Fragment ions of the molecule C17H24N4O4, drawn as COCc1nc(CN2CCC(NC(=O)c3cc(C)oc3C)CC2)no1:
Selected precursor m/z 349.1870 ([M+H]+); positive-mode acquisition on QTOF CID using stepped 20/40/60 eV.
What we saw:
# mass/charge,rel. int.,ion
81.034,0.05,C5H5O+
96.081,0.02,C6H10N+
123.044,1.00,C7H7O2+
192.102,0.24,C11H14NO2+
210.124,0.03,C10H16N3O2+
235.145,0.38,C13H19N2O2+
349.188,0.17,C17H25N4O4+
CCS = 187.8
